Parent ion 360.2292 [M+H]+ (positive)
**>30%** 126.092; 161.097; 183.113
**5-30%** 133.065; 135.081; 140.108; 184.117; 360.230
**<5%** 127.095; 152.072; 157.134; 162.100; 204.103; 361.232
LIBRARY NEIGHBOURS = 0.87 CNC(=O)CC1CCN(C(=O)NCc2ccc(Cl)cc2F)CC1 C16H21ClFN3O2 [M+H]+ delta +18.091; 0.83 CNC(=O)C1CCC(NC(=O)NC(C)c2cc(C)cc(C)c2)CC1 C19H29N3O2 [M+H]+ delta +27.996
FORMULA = C20H29N3O3
RDBE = 8
SMILES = CCOc1ccc(C2CC2NC(=O)N2CCC(CC(=O)NC)CC2)cc1
INSTRUMENT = Bruker timsTOF Pro 2
COLLISION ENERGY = 20 eV
CCS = 195.5
